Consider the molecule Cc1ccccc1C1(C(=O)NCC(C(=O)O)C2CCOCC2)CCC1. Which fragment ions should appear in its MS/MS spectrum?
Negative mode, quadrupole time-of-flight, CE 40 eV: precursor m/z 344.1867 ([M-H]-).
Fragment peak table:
Big peaks (over 30%): 143.0709, 344.1870
Mid-size peaks (5 to 30%): 155.0711, 188.1091, 160.0758, 145.1028, 316.1515, 119.0498
Collision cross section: 184.3
